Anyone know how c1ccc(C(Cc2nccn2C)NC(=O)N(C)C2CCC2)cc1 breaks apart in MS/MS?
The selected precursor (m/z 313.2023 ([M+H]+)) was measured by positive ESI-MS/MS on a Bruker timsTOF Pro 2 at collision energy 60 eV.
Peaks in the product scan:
| m/z | rel. int. | ion |
|---|---|---|
| 95.061 | 10 | C5H7N2+ |
| 96.069 | 10 | C5H8N2+ |
| 115.055 | 11 |  |
| 144.081 | 9 |  |
| 169.077 | 23 | C11H9N2+ |
| 170.084 | 11 | C11H10N2+ |
| 183.092 | 22 | C12H11N2+ |
| 185.108 | 100 | C12H13N2+ |
